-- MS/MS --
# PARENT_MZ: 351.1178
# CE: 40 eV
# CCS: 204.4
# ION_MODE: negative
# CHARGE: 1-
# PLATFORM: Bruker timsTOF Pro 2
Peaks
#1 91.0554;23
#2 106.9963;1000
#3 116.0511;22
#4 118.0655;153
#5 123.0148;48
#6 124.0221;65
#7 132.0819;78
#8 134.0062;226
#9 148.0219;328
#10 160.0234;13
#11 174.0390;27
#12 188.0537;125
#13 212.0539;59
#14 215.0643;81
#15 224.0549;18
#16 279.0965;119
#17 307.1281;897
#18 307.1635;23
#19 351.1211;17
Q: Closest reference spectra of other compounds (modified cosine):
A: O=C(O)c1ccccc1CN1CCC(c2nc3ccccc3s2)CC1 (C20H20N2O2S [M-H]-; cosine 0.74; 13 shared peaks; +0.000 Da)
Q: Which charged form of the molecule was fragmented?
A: [M-H]-
Q: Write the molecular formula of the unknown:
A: C20H20N2O2S
Q: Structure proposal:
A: O=C(O)c1ccc(CN2CCC(c3nc4ccccc4s3)CC2)cc1
